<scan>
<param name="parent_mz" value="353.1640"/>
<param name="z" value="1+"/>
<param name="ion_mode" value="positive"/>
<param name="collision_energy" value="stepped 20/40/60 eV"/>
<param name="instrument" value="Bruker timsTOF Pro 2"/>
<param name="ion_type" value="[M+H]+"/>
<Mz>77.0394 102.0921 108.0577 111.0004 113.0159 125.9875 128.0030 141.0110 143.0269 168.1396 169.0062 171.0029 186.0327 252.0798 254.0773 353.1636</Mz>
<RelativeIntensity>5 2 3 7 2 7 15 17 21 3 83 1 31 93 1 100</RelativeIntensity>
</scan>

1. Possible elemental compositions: C9H18F6N8 (+2.4 ppm), C18H25ClN2O3 (+3.8 ppm), C17H25N2O4P (+4.3 ppm), C12H24N4O8 (-7.6 ppm); 59 CHNOPSFCl formulas within 10 ppm
2. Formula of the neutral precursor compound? C18H25ClN2O3
3. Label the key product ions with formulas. 252.0798 C13H15ClNO2+; 186.0327 C8H9ClNO2+; 169.0062 C8H6ClO2+
4. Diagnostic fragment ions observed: 77.0394 = phenyl
5. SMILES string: COc1cc(C(=O)NC2CCCC2N2CCC(OC)C2)ccc1Cl
